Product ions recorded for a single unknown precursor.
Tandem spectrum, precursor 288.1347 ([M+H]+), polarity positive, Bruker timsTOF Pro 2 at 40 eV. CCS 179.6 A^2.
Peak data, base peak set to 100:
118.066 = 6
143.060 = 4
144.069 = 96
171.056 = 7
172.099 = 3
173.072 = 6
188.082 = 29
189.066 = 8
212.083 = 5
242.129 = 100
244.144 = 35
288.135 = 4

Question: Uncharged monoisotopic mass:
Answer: 287.1270
Question: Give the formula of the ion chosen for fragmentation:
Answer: C15H18N3O3+
Question: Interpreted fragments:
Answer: 244.144 C14H18N3O+; 242.129 C14H16N3O+; 188.082 C10H10N3O+; 171.056 C10H7N2O+; 144.069 C9H8N2+
Question: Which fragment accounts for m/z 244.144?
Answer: C14H18N3O+
Question: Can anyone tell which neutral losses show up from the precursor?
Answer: CO2 (carbon dioxide) to 244.144, CH2O2 (formic acid (or H2O + CO)) to 242.129
Question: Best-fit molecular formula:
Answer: C15H17N3O3
Question: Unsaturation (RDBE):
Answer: 9
Question: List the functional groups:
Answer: carboxylic acid, amide, benzene ring, imidazole
Question: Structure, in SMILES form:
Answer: CC(C)C(NC(=O)c1ccc(-n2ccnc2)cc1)C(=O)O
Question: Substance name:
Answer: (2S)-2-{[4-(1H-imidazol-1-yl)phenyl]formamido}-3-methylbutanoic acid
